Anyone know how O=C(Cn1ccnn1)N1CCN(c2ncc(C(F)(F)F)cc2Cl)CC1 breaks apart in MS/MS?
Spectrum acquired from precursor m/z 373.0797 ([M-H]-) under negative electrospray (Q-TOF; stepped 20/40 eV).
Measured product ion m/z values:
185.0316 2
194.9930 6
264.0528 100
319.0546 3
319.0581 7
373.0801 17
